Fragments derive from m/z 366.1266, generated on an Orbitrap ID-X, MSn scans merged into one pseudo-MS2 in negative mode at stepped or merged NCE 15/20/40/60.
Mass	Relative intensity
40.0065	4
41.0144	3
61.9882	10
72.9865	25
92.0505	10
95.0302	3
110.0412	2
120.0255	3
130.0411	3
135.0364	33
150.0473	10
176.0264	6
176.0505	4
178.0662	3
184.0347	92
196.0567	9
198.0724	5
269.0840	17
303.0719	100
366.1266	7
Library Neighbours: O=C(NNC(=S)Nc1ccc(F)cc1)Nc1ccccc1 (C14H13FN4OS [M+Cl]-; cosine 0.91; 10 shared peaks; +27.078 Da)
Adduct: [M+Cl]-
Formula: C19H22FNO3
Groups: amide, alcohol, benzene ring, aryl fluoride
Smiles: O=C(COc1ccc(F)cc1)NCC(C)(O)CCc1ccccc1
